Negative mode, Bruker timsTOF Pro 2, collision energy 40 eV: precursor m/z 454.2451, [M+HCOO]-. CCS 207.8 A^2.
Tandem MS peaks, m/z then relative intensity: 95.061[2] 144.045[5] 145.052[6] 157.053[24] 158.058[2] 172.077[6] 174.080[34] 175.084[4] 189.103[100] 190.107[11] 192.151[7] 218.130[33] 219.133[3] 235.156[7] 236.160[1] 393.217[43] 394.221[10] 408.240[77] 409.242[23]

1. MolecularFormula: C23H31N5O2
2. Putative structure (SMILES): c1c(OC)ccc2[nH]cc(CCNC(=O)N3CCCCCC3c3c(C)n[nH]c3C)c12
